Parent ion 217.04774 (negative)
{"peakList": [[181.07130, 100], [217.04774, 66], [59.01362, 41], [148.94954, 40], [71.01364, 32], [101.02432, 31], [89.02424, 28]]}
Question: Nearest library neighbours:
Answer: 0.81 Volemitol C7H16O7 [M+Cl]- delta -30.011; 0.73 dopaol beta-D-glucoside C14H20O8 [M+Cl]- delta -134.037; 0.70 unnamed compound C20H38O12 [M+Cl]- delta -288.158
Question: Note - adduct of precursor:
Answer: [M+Cl]-
Question: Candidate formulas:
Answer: C5H9F3N4 (+2.2 ppm), C7H15FO2S (+3.6 ppm), C6H14O6 (-3.8 ppm)
Question: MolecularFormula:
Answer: C6H14O6
Question: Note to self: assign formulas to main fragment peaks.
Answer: 181.07130 C6H13O6-, 101.02432 C4H5O3-, 89.02424 C3H5O3-, 71.01364 C3H3O2-, 59.01362 C2H3O2-
Question: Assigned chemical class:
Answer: Carbohydrates and carbohydrate conjugates
Question: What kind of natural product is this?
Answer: Carbohydrates / Saccharides / Monosaccharides
Question: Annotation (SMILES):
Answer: OC(C(O)CO)C(O)C(O)CO
Question: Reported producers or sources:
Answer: Theonella swinhoei, Aronia melanocarpa and 88 more
Question: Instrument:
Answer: Orbitrap ID-X, MSn scans merged into one pseudo-MS2
Question: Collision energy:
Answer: stepped or merged NCE 15/20/40/60
